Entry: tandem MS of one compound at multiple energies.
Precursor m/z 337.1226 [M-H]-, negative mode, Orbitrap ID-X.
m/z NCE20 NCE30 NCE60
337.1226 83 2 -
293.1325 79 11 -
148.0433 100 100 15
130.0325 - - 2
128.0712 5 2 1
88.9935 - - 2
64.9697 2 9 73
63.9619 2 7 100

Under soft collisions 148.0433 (C5H10NO2S-) leads; under hard collisions 63.9619 (O2S-) leads.
Q: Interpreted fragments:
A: 293.1325 C15H21N2O2S-, 148.0433 C5H10NO2S-, 64.9697 HO2S-, 63.9619 O2S-
Q: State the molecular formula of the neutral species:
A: C16H22N2O4S
Q: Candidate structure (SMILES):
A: O=C(O)C1CCCN(S(=O)(=O)N(Cc2ccccc2)C2CC2)C1
